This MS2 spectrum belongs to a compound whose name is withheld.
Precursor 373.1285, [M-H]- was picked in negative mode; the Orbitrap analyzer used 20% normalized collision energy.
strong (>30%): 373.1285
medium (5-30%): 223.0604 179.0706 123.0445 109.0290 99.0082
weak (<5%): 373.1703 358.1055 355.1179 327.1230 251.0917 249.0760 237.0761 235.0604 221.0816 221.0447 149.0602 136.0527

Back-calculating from [M-H]-, 373.1285 + 1.0073 yields a neutral mass of 374.1358 Da.
Accurate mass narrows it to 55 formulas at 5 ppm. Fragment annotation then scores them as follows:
C15H23ClN4O5 +0.2 ppm, 97%
C18H24F2O4S -1.5 ppm, 100%
C20H22O7 -2.1 ppm, 100%
C11H24F2N6O2S2 -3.3 ppm, 98%
Tie-break: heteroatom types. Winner C20H22O7 (-2.1 ppm, RDBE 10); runner-up C18H24F2O4S needs more element kinds.
Peak-by-peak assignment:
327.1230 C19H19O5-, loss of formic acid (or H2O + CO) (CH2O2)
235.0604 C12H11O5-, loss of C8H10O2
223.0604 C11H11O5-, loss of C9H10O2
179.0706 C10H11O3-, loss of C10H10O4
123.0445 C7H7O2-, loss of C13H14O5
109.0290 C6H5O2-, loss of C14H16O5
99.0082 C4H3O3-, loss of C16H18O4
Fragment-to-structure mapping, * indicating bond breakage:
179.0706 *OCC(*)Cc1ccc(O)c(OC)c1
99.0082 *C1COC(=O)C1(*)O
Predicted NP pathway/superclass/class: Shikimates and Phenylpropanoids > Lignans
It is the C20H22O7 compound drawn as COc1cc(CC2COC(=O)C2(O)Cc2ccc(O)c(OC)c2)ccc1O.
